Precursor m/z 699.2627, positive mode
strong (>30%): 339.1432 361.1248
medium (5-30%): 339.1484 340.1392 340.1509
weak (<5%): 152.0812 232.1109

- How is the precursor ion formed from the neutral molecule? [2M+Na]+
- What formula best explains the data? C16H17F3N4O
- Precursor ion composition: C32H34F6N8NaO2+
- Structure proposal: Cc1ncc(C(=O)N2CCN(c3cccc(C(F)(F)F)c3)CC2)[nH]1
- MS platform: Bruker timsTOF Pro 2
- Energy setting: 40 eV
- CCS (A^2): 260.8
